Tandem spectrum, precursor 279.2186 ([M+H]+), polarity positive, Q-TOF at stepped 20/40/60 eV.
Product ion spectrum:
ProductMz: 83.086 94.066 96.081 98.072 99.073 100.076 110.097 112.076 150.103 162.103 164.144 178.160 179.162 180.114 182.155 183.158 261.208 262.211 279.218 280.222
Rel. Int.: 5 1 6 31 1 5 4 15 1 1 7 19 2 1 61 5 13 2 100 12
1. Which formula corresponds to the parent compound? C15H26N4O
2. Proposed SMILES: CCC=CCCN1CCCC(O)(Cc2nncn2C)C1
